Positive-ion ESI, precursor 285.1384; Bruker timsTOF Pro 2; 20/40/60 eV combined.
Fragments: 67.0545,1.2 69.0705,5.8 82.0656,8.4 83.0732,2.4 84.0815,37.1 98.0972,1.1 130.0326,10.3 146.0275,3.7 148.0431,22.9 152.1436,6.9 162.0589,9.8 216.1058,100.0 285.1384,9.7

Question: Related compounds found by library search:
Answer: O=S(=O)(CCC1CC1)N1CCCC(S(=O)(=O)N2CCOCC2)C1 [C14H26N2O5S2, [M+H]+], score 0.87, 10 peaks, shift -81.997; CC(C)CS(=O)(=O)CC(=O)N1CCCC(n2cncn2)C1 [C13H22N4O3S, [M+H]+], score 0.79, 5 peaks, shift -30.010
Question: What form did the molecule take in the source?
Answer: [M+H]+
Question: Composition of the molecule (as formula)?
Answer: C12H20N4O2S
Question: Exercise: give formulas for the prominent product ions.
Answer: 216.1058 C10H18NO2S+, 162.0589 C6H12NO2S+, 148.0431 C5H10NO2S+, 130.0326 C5H8NOS+, 84.0815 C5H10N+
Question: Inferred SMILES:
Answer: O=S(=O)(CCC1CC1)N1CCCC(n2ccnn2)C1
